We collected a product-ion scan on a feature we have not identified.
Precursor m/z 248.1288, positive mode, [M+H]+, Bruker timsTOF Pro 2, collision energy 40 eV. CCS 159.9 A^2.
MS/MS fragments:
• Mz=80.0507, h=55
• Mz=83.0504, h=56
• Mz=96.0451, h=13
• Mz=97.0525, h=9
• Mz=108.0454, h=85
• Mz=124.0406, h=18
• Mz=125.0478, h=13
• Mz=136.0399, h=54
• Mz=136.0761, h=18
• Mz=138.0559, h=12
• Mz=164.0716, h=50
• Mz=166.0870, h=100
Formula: C14H17NO3
Smiles: CC1CC1C(=O)Nc1ccc2c(c1)OCCCO2
